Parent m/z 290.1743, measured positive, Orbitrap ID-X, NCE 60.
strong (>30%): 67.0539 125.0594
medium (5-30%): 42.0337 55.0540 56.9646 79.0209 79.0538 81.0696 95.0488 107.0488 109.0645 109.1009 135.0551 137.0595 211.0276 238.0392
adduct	[M+H-H2O]+
formula	C17H25NO4
groups	amide; alcohol; methoxy; benzene ring
smiles	COc1cccc(OCC(=O)NCC(O)C2CCCCC2)c1
